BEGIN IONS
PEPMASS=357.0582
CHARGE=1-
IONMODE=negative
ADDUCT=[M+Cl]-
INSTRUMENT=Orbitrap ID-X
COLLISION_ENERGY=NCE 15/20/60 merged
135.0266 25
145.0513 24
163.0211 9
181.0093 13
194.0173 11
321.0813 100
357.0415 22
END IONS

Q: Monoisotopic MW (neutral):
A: 322.0888
Q: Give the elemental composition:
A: C17H14N4OS
Q: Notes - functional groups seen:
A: pyridine; furan; thiophene; pyrimidine
Q: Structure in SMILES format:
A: c1coc(C(CNc2ncnc3ncccc23)c2ccsc2)c1
